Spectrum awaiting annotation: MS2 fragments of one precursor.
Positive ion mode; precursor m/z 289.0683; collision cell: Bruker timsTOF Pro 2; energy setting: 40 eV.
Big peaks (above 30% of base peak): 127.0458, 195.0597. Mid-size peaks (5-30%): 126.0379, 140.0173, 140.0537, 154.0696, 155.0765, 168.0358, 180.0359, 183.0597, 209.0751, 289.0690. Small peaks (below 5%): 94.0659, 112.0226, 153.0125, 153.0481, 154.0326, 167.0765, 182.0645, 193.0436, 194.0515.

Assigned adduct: [M+H]+. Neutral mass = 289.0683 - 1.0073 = 288.0610 Da.
The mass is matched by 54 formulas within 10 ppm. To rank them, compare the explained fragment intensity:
C6H11F3N6O2S -2.1 ppm, 100%
C11H16N2O3S2 +2.7 ppm, 100%
C7H15F2N4O2PS -3.9 ppm, 100%
C9H13FN6S2 -5.9 ppm, 100%
C8H17FN2O4S2 -1.2 ppm, 98%
C11H16N2O3S2 and C9H13FN6S2 explain the fragments about equally well. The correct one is C11H16N2O3S2 (+2.7 ppm, RDBE 5).
Fragment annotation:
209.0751 C10H13N2OS+, loss of CH4O2S
195.0597 C9H11N2OS+, loss of C2H6O2S
183.0597 C8H11N2OS+, loss of C3H6O2S
168.0358 C7H8N2OS+, loss of C4H9O2S
127.0458 C6H9NS+, loss of C5H8NO3S
Note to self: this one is CC(C)c1ncc(C(=O)N2CC(S(C)(=O)=O)C2)s1, C11H16N2O3S2.
